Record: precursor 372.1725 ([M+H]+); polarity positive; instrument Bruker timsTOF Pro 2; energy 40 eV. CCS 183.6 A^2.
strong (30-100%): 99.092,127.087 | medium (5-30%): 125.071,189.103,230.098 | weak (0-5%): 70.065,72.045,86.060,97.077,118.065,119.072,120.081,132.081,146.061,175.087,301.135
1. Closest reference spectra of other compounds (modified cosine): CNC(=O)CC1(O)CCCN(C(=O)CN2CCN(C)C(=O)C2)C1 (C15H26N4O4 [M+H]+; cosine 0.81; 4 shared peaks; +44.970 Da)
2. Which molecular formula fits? C20H22FN3O3
3. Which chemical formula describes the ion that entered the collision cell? C20H23FN3O3+
4. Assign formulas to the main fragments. 230.098 C14H13FNO+, 127.087 C6H11N2O+, 99.092 C5H11N2+
5. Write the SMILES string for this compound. c1(COc2cccc(F)c2)cccc(NC(=O)CN2CCN(C)C(=O)C2)c1
6. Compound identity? N-{3-[(3-fluorophenoxy)methyl]phenyl}-2-(4-methyl-3-oxopiperazin-1-yl)acetamide
